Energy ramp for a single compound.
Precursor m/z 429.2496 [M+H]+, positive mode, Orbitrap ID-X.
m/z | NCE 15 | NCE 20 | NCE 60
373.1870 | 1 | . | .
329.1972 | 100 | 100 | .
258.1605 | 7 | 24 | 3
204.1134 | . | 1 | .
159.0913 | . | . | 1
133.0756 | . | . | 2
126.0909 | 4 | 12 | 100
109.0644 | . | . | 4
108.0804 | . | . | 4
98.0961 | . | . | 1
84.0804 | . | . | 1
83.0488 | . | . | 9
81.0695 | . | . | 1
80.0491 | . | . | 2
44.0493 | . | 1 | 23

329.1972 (C18H25N4O2+) rules the low-energy spectrum, and 126.0909 (C7H12NO+) rules the high-energy one.
- Which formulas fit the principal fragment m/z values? 329.1972 C18H25N4O2+; 258.1605 C15H20N3O+; 126.0909 C7H12NO+; 44.0493 C2H6N+
- Formula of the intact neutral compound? C23H32N4O4
- Proposed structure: c1(C)ccccc1-c1noc(CC2CCCN(C(=O)C(C)NC(=O)OC(C)(C)C)C2)n1
